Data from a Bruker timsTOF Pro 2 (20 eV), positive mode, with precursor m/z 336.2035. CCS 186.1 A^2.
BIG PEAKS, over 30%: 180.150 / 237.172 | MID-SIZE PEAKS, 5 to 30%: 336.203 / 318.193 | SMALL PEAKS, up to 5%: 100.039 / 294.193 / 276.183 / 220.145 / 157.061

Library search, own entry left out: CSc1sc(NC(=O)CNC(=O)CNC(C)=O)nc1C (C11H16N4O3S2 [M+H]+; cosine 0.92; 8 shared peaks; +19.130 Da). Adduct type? [M+H]+. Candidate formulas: C16H25N5O3 (+1.4 ppm), C11H26ClN9O (+4.0 ppm), C15H30ClN3O3 (-4.0 ppm), C11H25F4N5O2 (+5.3 ppm), C16H25F4N3 (-6.7 ppm); 17 CHNOPSFCl formulas within 10 ppm. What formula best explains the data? C16H25N5O3. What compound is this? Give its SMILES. CC(=O)NCC(=O)NCC(=O)Nc1cc(CC2CCCCC2)n[nH]1. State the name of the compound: N-({[3-(cyclohexylmethyl)-1H-pyrazol-5-yl]carbamoyl}methyl)-2-acetamidoacetamide.
